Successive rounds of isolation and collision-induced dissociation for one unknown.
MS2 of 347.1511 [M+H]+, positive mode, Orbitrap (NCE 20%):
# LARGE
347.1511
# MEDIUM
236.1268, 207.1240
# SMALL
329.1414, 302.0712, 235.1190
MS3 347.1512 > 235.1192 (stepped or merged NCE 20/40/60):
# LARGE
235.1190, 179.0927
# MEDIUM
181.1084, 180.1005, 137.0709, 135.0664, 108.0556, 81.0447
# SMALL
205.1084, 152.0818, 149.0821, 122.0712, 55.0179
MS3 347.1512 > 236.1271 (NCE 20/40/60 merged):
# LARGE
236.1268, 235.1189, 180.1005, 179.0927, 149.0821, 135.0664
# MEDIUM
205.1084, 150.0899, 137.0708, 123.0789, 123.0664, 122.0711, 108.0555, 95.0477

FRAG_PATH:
C17H20FN4O3+ -(C6H5FO)-> C11H15N4O2+
Q: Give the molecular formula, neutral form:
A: C17H19FN4O3
Q: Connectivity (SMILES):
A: CC(Oc1ccc(F)cc1)C(=O)Nc1cc(N2CCOCC2)ncn1
